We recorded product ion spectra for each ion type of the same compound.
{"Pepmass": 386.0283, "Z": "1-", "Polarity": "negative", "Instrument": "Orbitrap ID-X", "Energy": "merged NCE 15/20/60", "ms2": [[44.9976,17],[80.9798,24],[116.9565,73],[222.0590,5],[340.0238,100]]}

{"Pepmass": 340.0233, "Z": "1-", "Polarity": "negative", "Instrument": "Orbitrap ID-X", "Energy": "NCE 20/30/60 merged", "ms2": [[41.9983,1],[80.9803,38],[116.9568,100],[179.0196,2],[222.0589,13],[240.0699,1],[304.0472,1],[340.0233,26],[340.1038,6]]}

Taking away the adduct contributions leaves 341.0301 from 386.0283 as [M+HCOO]-, 341.0306 from 340.0233 as [M-H]-.
formula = C15H16ClNO2S2
fragments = from the [M-H]- precursor, 222.0589 C11H12NO2S-, 116.9568 C4H2ClS-, 80.9803 C4HS-
smiles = O=C(NCC1(c2ccsc2)CCOCC1)c1ccc(Cl)s1
